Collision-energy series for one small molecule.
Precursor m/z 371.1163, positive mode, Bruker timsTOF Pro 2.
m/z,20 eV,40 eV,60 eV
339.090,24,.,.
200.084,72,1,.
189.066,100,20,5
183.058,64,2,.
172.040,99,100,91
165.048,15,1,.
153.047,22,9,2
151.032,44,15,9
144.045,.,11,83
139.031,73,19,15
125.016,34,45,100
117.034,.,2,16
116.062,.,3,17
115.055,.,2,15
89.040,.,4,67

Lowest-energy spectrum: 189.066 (C10H9N2O2+) on top. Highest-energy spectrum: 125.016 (C7H6Cl+) on top.
{"adduct": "[M+H]+", "fragments": "339.090 C19H16ClN2O2+; 200.084 C10H15ClNO+; 189.066 C10H9N2O2+; 183.058 C10H12ClO+; 172.040 C10H6NO2+; 165.048 C10H10Cl+; 153.047 C9H10Cl+; 151.032 C9H8Cl+", "formula": "C20H19ClN2O3", "name": "N-[1-(4-chlorophenyl)-3-methoxypropyl]-1-oxo-1,2-dihydroisoquinoline-4-carboxamide", "smiles": "COCCC(NC(=O)c1c[nH]c(=O)c2ccccc12)c1ccc(Cl)cc1"}
